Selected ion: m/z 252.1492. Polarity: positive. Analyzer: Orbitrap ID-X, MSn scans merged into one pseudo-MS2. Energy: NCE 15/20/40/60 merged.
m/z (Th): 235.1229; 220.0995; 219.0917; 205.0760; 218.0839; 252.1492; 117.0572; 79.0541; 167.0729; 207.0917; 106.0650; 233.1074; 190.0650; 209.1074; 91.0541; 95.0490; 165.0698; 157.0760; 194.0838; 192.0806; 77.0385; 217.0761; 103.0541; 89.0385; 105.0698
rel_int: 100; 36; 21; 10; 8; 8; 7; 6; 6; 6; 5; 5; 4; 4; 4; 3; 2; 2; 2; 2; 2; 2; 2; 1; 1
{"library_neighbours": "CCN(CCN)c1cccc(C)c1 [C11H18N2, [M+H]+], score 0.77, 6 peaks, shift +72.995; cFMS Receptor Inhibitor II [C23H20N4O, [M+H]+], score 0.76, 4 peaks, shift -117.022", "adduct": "[M+H]+", "neutral_mass": "251.1422", "candidate_formulas": "C6H15F2N9 (+0.3 ppm), C16H17N3 (-1.3 ppm), C8H21N5O2S (+1.3 ppm)", "formula": "C16H17N3", "neutral_losses": "H3N (ammonia) to 235.1229", "smiles": "n1c(C(C)N)n(-c2ccccc2)c2c(C)cccc12", "name": "(R)-1-(7-METHYL-1-PHENYL-1H-BENZO[D]IMIDAZOL-2-YL)ETHANAMINE"}
